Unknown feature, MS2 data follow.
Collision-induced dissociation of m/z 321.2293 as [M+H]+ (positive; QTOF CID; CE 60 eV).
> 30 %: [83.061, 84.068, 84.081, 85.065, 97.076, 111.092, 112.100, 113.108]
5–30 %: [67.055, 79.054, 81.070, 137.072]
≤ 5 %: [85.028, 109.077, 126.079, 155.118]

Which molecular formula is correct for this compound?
C17H28N4O2
Which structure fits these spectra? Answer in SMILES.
CCN1CCN(C(=O)CC2CCCCO2)CC1c1nccn1C
